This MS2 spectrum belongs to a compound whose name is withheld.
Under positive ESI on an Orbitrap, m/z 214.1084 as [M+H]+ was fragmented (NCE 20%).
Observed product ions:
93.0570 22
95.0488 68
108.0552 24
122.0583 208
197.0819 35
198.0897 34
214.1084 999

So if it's [M+H]+, the molecule itself is 214.1084 - 1.0073 = 213.1011 Da.
Against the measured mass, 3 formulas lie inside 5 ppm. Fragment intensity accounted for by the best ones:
C7H16FNO5 -0.6 ppm, 18%
C11H11N5 -1.5 ppm, 83%
C10H15NO4 +4.8 ppm, 23%
Evidence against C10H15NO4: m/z 122.0583 is matched only by C5H6N4+ from C11H11N5.
C11H11N5 (-1.5 ppm, RDBE 9) gives the best fit to the product ions.
What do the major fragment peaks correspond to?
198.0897 C11H10N4+, loss of H2N
197.0819 C11H9N4+, loss of ammonia (H3N)
122.0583 C5H6N4+, loss of C6H6N
The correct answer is phenazopyridine, C11H11N5, SMILES Nc1ccc(N=Nc2ccccc2)c(N)n1.
What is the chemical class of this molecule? Pyridines and derivatives / Aminopyridines and derivatives
